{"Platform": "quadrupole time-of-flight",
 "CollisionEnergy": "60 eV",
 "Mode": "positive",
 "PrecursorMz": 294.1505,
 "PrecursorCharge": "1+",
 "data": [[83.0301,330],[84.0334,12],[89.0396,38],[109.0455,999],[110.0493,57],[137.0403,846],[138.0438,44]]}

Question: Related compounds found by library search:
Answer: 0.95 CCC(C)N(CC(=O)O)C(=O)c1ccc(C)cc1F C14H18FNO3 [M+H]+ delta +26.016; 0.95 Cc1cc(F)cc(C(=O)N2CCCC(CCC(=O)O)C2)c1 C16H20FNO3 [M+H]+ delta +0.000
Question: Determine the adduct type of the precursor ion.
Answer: [M+H]+
Question: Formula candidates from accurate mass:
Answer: C16H20FNO3 (+1.7 ppm), C13H25Cl2N3 (+2.3 ppm), C12H19N7S (+3.3 ppm), C19H19NO2 (+5.6 ppm), C9H17F2N7O2 (+7.0 ppm); 18 CHNOPSFCl formulas within 10 ppm
Question: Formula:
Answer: C16H20FNO3
Question: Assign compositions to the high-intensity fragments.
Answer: 137.0403 C8H6FO+, 109.0455 C7H6F+
Question: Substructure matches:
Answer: carboxylic acid; amide; benzene ring; aryl fluoride
Question: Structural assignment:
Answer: Cc1ccc(C(=O)N2CCCC(CC(=O)O)CC2)c(F)c1
